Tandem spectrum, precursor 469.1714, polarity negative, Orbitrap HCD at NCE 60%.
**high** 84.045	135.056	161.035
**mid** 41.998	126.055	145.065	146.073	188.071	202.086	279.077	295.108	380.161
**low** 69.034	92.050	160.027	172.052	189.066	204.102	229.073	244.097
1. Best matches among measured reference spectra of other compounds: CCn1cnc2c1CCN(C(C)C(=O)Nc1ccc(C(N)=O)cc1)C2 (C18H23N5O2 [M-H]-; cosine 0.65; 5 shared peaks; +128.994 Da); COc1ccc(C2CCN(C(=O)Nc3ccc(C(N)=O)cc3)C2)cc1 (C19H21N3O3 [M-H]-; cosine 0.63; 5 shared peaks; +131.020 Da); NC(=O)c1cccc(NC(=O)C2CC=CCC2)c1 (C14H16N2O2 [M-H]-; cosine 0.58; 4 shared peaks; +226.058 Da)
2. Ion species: [M+HCOO]-
3. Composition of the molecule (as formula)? C22H24N4O5
4. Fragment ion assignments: 161.035 C8H5N2O2-, 135.056 C7H7N2O-, 84.045 C4H6NO-
5. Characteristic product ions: 41.998 = cyanate
6. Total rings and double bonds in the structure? 13
7. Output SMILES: COc1ccc(C2C(C(=O)Nc3cccc(C(=O)NC(N)=O)c3)CCC(=O)N2C)cc1
